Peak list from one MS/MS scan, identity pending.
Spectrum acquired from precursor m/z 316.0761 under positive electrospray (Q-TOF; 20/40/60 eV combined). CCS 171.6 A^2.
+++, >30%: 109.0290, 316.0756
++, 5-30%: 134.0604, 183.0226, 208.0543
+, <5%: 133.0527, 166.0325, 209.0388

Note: [M+H]+ assumed; M = 316.0761 - 1.0073 = 315.0688 Da.
Of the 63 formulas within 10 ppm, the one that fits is C15H13N3O3S (+3.4 ppm, RDBE 11).
Taking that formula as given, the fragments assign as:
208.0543 C9H10N3OS+, loss of C6H4O2
109.0290 C6H5O2+, loss of C9H9N3OS
Pieces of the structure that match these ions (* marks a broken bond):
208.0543 *Nc1nc(-c2ccc(OC)cc2)ns1
109.0290 *C(=O)c1ccoc1C
Taken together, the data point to c1cc(-c2nsc(NC(=O)c3ccoc3C)n2)ccc1OC (C15H13N3O3S).
